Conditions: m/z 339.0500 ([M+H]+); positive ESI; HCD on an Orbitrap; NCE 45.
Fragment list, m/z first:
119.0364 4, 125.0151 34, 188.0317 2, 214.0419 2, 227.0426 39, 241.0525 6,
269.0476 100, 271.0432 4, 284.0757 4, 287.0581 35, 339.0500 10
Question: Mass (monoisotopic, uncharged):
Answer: 338.0434
Question: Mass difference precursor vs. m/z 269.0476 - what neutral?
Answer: CHF3
Question: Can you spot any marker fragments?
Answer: 125.0151 = chlorobenzyl
Question: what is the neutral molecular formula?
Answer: C16H10ClF3N2O
Question: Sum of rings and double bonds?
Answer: 11
Question: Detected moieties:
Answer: ketone, benzene ring, pyridine, imidazole, trifluoromethyl, aryl chloride
Question: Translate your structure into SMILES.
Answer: O=C(c1nc(Cc2ccc(Cl)cc2)n2ccccc12)C(F)(F)F
